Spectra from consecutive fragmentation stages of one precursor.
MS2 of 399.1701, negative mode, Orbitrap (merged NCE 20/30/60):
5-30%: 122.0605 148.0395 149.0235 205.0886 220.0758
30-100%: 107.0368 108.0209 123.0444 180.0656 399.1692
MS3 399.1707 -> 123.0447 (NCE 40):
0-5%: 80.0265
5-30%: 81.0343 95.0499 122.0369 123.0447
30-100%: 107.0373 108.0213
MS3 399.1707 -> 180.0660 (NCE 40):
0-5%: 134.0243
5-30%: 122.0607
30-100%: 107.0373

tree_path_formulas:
C25H23N2O3- -(C18H16N2O)-> C7H7O2-
C25H23N2O3- -(C16H13N)-> C9H10NO3-
adduct	[M-H]-
formula	C25H24N2O3
smiles	c1(C(CNC(=O)COc2ccccc2OC)c2ccccc2)c[nH]c2ccccc12
